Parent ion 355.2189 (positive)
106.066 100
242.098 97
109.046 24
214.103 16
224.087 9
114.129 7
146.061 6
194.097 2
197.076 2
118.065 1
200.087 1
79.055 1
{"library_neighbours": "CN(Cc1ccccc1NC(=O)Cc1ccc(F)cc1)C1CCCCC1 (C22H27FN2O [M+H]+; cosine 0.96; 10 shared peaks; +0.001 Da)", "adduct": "[M+H]+", "neutral_mass": "354.2107", "formula": "C22H27FN2O", "diagnostic_ions": "109.046 = fluorobenzyl", "smiles": "CN(Cc1ccccc1NC(=O)Cc1ccccc1F)C1CCCCC1", "instrument": "Bruker timsTOF Pro 2", "collision_energy": "40 eV", "ccs": "182.8"}
